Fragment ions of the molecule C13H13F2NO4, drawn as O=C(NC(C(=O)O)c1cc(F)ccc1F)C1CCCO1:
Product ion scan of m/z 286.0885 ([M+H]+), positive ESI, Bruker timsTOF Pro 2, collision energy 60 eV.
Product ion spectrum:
mz,intensity,formula
71.050,100,C4H7O+
95.030,78,C6H4F+
115.036,72,C6H5F2+
142.046,42,C7H6F2N+
143.031,18,C7H5F2O+
74.016,4,
123.024,4,C7H4FO+
75.024,4,
151.020,4,C8H4FO2+
Collision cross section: 160.1
